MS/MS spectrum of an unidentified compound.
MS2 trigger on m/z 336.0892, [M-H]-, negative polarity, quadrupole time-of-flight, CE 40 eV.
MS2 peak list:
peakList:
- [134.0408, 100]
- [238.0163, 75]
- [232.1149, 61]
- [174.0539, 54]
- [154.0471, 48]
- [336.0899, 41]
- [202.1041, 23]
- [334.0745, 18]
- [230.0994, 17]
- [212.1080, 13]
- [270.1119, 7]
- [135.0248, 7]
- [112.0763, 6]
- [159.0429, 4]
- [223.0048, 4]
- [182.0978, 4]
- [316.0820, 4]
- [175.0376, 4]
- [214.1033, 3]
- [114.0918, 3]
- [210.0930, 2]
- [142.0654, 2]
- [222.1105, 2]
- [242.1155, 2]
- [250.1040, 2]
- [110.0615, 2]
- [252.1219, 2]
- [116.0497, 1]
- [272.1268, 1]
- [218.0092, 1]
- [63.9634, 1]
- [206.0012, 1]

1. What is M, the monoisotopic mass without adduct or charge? 337.0959
2. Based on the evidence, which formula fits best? C14H18F3NO3S
3. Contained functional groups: alcohol, sulfonamide, benzene ring, trifluoromethyl
4. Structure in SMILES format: Cc1cc(S(=O)(=O)NC2CCC(CO)C2)ccc1C(F)(F)F
